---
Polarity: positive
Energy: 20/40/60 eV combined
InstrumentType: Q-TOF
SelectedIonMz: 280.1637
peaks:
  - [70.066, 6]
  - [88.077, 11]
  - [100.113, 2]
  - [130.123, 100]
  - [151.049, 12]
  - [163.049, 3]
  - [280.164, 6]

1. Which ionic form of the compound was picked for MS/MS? [M+H]+
2. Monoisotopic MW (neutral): 279.1558
3. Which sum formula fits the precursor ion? C12H21F3N3O+
4. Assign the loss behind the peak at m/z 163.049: C6H15NO
5. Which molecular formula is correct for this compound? C12H20F3N3O
6. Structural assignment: CC(O)CN(Cc1nccn1CC(F)(F)F)C(C)C
7. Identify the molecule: 1-[(propan-2-yl)({[1-(2,2,2-trifluoroethyl)-1H-imidazol-2-yl]methyl})amino]propan-2-ol
